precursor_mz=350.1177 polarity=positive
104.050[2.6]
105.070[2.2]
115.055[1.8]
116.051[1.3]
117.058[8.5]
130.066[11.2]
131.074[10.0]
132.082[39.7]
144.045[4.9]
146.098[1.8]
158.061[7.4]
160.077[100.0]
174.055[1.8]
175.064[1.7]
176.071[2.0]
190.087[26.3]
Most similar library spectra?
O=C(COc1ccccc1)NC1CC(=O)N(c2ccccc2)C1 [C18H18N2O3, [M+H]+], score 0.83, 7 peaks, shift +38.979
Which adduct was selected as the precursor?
[M+H]+
Formula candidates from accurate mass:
C16H19N3O4S (+2.3 ppm), C15H22Cl2FN3O (-5.6 ppm), C11H25FNO6PS (-5.7 ppm); 87 CHNOPSFCl formulas within 10 ppm
Which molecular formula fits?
C16H19N3O4S
Main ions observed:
190.087 C11H12NO2+; 160.077 C10H10NO+; 132.082 C9H10N+
Compound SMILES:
COC(=O)c1ccc2c(c1)CCCN2S(=O)(=O)c1cn(C)c(C)n1
Instrument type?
Bruker timsTOF Pro 2
CE:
60 eV
Collision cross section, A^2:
179.8
